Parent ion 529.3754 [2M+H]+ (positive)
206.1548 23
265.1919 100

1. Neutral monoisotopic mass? 264.1838
2. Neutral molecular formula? C15H24N2O2
3. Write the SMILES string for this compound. CC(=O)NC12CC3CC(C1)CC(C(=O)N(C)C)(C3)C2
4. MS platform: Bruker timsTOF Pro 2
5. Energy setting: 40 eV
6. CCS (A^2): 221.9
